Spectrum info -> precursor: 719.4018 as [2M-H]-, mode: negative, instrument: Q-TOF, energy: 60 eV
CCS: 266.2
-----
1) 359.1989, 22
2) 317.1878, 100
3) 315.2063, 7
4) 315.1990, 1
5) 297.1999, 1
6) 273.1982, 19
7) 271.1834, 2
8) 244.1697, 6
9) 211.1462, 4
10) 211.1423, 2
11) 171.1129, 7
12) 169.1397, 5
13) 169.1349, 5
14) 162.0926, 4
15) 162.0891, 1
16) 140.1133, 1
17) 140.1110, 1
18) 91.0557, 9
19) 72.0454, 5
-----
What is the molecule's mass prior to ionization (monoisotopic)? 360.2049. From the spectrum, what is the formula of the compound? C20H28N2O4. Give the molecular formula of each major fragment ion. 359.1989 C20H27N2O4-; 317.1878 C18H25N2O3-; 315.2063 C19H27N2O2-; 273.1982 C17H25N2O-; 91.0557 C7H7-. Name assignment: 2-{N-[1-(4-phenylbutanoyl)azepan-4-yl]acetamido}acetic acid. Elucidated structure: C(CCC(=O)N1CCCC(N(CC(=O)O)C(C)=O)CC1)c1ccccc1.
